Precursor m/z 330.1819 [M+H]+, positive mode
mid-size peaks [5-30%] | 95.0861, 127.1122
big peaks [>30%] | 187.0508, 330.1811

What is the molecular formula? C18H23N3O3
Assign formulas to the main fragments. 187.0508 C10H7N2O2+; 127.1122 C8H15O+; 95.0861 C7H11+
Equivalents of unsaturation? 9
SMILES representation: c1(C)noc(-c2ccccc2C(=O)NC2CC(C)(OC)C2(C)C)n1
Instrument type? Bruker timsTOF Pro 2
Which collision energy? 20 eV
CCS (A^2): 182.0
